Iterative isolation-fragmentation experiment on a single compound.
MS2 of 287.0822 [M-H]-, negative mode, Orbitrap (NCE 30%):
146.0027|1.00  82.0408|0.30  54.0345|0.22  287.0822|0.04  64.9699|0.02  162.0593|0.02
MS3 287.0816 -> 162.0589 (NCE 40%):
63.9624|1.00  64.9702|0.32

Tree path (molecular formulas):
C10H15N4O4S- -(C4H3N3O2)-> C6H12NO2S-
Formula	C10H16N4O4S
Smiles	CC1(C)CCN(S(=O)(=O)c2cnnn2C)C1C(=O)O
